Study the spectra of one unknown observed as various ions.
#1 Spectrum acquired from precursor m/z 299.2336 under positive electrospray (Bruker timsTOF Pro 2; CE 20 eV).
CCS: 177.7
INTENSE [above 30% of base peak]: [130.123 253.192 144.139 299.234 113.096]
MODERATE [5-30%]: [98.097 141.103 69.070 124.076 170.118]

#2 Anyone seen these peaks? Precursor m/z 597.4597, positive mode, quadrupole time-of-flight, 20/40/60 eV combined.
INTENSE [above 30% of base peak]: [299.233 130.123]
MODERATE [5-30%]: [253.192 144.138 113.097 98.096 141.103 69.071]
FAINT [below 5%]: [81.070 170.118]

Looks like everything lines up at 298.2263 from 299.2336 as [M+H]+; 298.2262 from 597.4597 as [2M+H]+ neutral.
Identify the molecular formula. C16H30N2O3. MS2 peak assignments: from the [M+H]+ precursor, 253.192 C14H25N2O2+, 144.139 C8H18NO+, 130.123 C7H16NO+, 113.096 C7H13O+, 98.097 C6H12N+. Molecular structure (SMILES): CCOC1CC(CCNC(=O)NC2CC(C)OC(C)C2)C1.
